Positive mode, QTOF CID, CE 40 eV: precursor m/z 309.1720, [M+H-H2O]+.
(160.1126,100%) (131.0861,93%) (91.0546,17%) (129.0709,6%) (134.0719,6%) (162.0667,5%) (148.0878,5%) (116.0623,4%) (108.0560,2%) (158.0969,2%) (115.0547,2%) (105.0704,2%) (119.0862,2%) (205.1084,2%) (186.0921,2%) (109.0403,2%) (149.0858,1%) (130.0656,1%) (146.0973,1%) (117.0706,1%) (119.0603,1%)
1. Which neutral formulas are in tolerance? C15H31FO2S2 (+1.0 ppm), C18H22N4O2 (+3.1 ppm), C14H28ClFN2O3 (-6.0 ppm), C13H20F2N8 (-8.0 ppm), C12H27ClN4O4 (+9.8 ppm); 32 CHNOPSFCl formulas within 10 ppm
2. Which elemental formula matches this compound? C18H22N4O2
3. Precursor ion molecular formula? C18H21N4O+
4. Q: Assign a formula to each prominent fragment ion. 162.0667 C8H8N3O+; 160.1126 C11H14N+; 148.0878 C8H10N3+; 134.0719 C7H8N3+; 129.0709 C10H9+
5. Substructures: urea, benzene ring, indole
6. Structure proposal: C(CCc1c[nH]c2ccccc12)NC(=O)NCc1c(C)noc1C
